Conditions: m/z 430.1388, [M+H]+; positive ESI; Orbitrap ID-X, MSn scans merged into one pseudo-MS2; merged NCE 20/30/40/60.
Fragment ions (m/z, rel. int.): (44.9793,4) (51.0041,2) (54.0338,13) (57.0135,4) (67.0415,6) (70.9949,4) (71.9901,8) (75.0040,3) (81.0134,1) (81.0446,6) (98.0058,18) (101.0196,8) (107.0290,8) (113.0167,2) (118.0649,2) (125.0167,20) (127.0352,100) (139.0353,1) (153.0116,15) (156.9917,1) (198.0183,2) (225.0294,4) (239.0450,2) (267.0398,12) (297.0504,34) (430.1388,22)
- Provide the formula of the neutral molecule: C22H21F2N3O2S
- Deduced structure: O=C(CSc1ncc(CO)n1Cc1c(F)cccc1F)N1CCCc2ccccc21
